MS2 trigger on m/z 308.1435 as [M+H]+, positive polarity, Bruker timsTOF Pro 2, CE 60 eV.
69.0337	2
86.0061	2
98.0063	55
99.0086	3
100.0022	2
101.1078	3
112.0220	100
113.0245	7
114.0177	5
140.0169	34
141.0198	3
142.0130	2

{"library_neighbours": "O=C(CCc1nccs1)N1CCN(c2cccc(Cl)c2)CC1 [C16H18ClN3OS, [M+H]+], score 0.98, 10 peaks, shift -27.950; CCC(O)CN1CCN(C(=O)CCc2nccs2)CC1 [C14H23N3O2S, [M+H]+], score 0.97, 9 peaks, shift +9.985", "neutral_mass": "307.1354", "formula": "C15H21N3O2S", "fragments": "140.0169 C6H6NOS+, 112.0220 C5H6NS+, 98.0063 C4H4NS+", "rdbe": "7", "groups": "amide, thiazole", "name": "1-(4-cyclopropanecarbonyl-1,4-diazepan-1-yl)-3-(1,3-thiazol-2-yl)propan-1-one", "smiles": "O=C(CCc1nccs1)N1CCCN(C(=O)C2CC2)CC1"}
